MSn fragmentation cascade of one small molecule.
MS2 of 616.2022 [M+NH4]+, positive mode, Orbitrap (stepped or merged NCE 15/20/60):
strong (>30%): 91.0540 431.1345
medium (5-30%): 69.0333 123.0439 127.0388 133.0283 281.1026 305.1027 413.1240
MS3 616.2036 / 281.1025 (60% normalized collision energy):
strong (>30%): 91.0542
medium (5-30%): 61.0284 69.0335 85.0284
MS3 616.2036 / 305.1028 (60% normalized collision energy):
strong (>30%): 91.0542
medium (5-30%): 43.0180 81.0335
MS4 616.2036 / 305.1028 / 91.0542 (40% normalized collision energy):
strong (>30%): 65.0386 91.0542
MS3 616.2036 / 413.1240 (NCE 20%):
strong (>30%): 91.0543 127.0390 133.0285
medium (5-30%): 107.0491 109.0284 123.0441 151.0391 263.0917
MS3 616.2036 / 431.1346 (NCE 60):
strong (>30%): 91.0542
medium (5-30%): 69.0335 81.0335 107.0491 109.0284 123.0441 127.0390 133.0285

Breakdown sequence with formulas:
C30H34NO13+, minus C16H17NO7 gives C14H17O6+
C30H34NO13+, minus C14H17NO7 gives C16H17O6+, minus C9H10O6 gives C7H7+
C30H34NO13+, minus C8H13NO5 gives C22H21O8+
C30H34NO13+, minus C8H11NO4 gives C22H23O9+
From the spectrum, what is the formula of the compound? C30H30O13
Structural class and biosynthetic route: Shikimates and Phenylpropanoids > Phenylethanoids (C6-C2)
Structure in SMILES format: O=C1C=CC(O)(CC(=O)OCC2OC(OC(=O)CC3(O)C=CC(=O)C=C3)C(OC(=O)Cc3ccccc3)C(O)C2O)C=C1
What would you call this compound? Jacaglabroside b
Source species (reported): Jacaranda glabra
